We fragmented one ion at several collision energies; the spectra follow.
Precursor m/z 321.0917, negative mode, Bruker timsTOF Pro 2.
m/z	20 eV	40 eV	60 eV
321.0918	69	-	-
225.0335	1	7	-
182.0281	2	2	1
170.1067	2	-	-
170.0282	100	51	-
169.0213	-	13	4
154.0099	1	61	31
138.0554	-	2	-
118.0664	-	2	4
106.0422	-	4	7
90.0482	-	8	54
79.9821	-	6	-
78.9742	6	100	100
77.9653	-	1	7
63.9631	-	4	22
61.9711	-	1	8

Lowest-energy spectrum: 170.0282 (C7H8NO2S-) on top. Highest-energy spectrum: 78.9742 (HNO2S-) on top.
adduct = [M-H]-
fragments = 170.0282 C7H8NO2S-, 169.0213 C7H7NO2S-, 154.0099 C7H6O2S-, 90.0482 C7H6-, 78.9742 HNO2S-, 63.9631 O2S-
formula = C15H18N2O4S
smiles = Cc1cc(C(=O)NCCc2ccc(S(N)(=O)=O)cc2)c(C)o1
